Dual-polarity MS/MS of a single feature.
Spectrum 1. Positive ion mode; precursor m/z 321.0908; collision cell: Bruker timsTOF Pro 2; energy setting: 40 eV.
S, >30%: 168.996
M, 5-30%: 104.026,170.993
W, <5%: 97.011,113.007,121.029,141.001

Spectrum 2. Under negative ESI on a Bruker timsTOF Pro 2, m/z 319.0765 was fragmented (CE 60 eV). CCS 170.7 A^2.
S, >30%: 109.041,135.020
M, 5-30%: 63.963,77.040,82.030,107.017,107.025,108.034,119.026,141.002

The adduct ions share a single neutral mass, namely 320.0835 from 321.0908 as [M+H]+, 320.0838 from 319.0765 as [M-H]-.
What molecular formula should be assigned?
C15H16N2O4S
Q: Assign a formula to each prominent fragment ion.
from the [M-H]- precursor, 141.002 C6H5O2S-; 135.020 C6H3N2O2-; 109.041 C5H5N2O-; 108.034 C5H4N2O-; 63.963 O2S-
Compound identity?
N-(2-hydroxypyridin-3-yl)-2-(propane-2-sulfonyl)benzamide
Molecular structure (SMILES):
CC(C)S(=O)(=O)c1ccccc1C(=O)Nc1cccnc1O
